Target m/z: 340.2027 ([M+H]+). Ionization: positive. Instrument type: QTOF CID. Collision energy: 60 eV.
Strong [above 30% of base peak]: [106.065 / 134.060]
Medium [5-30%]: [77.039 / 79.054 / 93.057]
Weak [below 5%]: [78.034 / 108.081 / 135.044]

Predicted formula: C20H25N3O2. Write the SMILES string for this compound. CCC(C)NC(=O)c1ccc(NC(=O)CCc2ccncc2)c(C)c1.
